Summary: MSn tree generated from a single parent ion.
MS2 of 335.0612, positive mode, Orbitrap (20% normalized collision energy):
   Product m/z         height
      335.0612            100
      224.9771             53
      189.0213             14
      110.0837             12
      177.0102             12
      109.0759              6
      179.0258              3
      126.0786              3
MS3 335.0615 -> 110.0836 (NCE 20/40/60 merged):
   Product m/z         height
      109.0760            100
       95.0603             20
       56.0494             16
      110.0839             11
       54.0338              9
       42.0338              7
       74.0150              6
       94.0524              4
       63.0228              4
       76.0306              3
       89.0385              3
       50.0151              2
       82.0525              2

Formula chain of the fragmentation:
C16H16ClN2O2S+ -(C10H6ClO2S)-> C6H10N2+
Ion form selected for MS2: [M+H]+. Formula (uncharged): C16H15ClN2O2S. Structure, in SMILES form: c1ccc2c(Cl)ccc(S(=O)(=O)n3cc(C)nc3CC)c2c1.
